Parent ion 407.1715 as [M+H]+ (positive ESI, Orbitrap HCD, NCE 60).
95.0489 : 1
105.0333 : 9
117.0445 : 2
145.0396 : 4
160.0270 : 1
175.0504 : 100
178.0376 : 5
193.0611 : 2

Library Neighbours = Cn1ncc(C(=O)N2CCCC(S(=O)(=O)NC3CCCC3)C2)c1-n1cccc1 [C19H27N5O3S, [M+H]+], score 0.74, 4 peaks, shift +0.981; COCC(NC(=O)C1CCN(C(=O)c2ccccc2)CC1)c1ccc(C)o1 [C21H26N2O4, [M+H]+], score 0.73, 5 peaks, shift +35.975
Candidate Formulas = C22H22N4O4 (+0.3 ppm), C11H27FN6O7S (-0.9 ppm), C17H23ClN8O2 (+2.4 ppm), C19H28F2O5S (+4.1 ppm); 73 CHNOPSFCl formulas within 5 ppm
Formula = C22H22N4O4
Fragments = 175.0504 C9H7N2O2+, 145.0396 C8H5N2O+, 105.0333 C7H5O+
Diagnostic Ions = 105.0333 = benzoyl
Smiles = C1CN(C(=O)C(=O)c2c[nH]c3nccc(OC)c23)C(C)CN1C(=O)c1ccccc1
